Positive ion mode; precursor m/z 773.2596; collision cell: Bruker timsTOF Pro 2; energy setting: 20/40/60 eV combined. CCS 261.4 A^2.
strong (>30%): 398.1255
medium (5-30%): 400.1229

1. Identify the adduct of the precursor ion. [2M+Na]+
2. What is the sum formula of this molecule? C19H22ClN3O3
